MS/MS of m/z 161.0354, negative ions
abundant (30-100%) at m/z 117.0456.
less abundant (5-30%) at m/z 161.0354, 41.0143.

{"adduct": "[M-H]-", "neutral_mass": "162.0429", "formula": "C8H6N2O2", "rdbe": "7", "smiles": "O=C(O)c1cccc2[nH]cnc12", "instrument": "Orbitrap ID-X, MSn scans merged into one pseudo-MS2", "collision_energy": "NCE 20/30/40/60 merged"}
